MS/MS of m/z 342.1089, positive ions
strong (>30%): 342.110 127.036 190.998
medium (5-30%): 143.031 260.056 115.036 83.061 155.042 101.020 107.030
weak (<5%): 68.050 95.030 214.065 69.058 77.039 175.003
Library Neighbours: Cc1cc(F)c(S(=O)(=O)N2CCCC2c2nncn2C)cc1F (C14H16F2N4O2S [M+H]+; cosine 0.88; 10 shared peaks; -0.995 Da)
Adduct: [M+H]+
Candidate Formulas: C17H21ClFNOS (-0.1 ppm), C12H18F3N3O3S (-1.4 ppm), C15H17F2N3O2S (+2.0 ppm), C13H11N9O3 (+9.2 ppm); 81 CHNOPSFCl formulas within 10 ppm
Formula: C15H17F2N3O2S
Fragments: 260.056 C11H12F2NO2S+, 190.998 C7H5F2O2S+, 127.036 C7H5F2+
Smiles: Cc1cnn(C2CCN(S(=O)(=O)c3cc(F)c(C)cc3F)C2)c1
Name: 1-[1-(2,5-difluoro-4-methylbenzenesulfonyl)pyrrolidin-3-yl]-4-methyl-1H-pyrazole
Instrument: Bruker timsTOF Pro 2
Collision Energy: stepped 20/40/60 eV
Ccs: 173.7
